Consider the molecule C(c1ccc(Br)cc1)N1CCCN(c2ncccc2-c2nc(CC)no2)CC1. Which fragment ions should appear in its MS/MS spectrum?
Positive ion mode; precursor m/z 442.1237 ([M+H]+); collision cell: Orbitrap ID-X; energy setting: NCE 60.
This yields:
131.0603 2 C8H7N2+
132.0557 3 C7H6N3+
133.0396 8
147.0552 11
148.0504 14 C7H6N3O+
149.0709 4
151.0501 4
160.0869 2
161.0709 21
165.0659 18
168.9648 100 C7H6Br+
179.0817 4
